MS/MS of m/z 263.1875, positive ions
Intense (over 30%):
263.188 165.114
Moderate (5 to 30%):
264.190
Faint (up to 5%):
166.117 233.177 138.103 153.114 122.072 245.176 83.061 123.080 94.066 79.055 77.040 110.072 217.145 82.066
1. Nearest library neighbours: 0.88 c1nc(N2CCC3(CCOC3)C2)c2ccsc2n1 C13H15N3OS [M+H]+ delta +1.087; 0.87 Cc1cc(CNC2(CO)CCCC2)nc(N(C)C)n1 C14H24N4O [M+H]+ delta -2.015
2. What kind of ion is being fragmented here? [M+H]+
3. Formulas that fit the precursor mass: C11H23FN4O2 (-1.1 ppm), C14H22N4O (+3.3 ppm), C11H26N4OS (-9.6 ppm); 8 CHNOPSFCl formulas within 10 ppm
4. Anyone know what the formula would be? C14H22N4O
5. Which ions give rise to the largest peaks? 233.177 C13H21N4+, 165.114 C8H13N4+, 138.103 C7H12N3+
6. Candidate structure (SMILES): CCc1nnc(N2CCC3(CCO3)CC2)nc1CC
7. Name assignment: 7-(5,6-diethyl-1,2,4-triazin-3-yl)-1-oxa-7-azaspiro[3.5]nonane
8. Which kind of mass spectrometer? Bruker timsTOF Pro 2
9. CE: stepped 20/40/60 eV
